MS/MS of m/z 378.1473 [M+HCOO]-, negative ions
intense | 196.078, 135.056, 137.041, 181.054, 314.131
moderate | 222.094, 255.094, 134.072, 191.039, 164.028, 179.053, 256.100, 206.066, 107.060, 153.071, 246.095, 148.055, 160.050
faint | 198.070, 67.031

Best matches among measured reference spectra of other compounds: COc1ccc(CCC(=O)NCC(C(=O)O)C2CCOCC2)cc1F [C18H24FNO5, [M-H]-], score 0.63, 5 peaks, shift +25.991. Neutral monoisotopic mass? 333.1489. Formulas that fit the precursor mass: C9H22ClF2N7O2 (-0.2 ppm), C17H20FN3O3 (+0.7 ppm), C12H23N5O4S (+6.1 ppm), C15H20ClN7 (+6.7 ppm), C12H26F3N3S2 (-8.8 ppm); 46 CHNOPSFCl formulas within 10 ppm. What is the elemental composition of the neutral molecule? C17H20FN3O3. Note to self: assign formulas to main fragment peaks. 314.131 C17H17FN3O2-; 255.094 C15H12FN2O-; 222.094 C12H13FNO2-; 196.078 C10H11FNO2-; 181.054 C9H8FNO2-; 137.041 C8H6FO-; 135.056 C7H7N2O-; 134.072 C7H8N3-. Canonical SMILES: c1cnn(C2C(O)CC2NC(=O)CCc2ccc(OC)c(F)c2)c1. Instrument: Bruker timsTOF Pro 2. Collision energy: 40 eV. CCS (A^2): 186.1.
